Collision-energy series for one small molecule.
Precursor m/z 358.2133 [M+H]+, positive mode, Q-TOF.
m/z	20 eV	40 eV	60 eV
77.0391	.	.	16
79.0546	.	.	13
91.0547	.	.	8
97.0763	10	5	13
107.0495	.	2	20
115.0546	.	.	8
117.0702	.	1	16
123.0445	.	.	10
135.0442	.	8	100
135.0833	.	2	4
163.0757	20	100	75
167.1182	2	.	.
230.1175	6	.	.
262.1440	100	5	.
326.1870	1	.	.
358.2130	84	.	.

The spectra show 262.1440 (C15H20NO3+) as the strongest signal at low energy, with 135.0442 (C8H7O2+) taking its place at high energy.
Determine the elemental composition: C20H27N3O3
Structure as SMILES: COC1CC(c2nc(C)c(C)[nH]2)N(Cc2cccc3c2OCCCO3)C1
